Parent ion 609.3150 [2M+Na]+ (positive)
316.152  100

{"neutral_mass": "293.1627", "formula": "C16H23NO4", "fragments": "316.152 C16H23NNaO4+", "instrument": "Bruker timsTOF Pro 2", "collision_energy": "stepped 20/40/60 eV", "ccs": "256.2"}
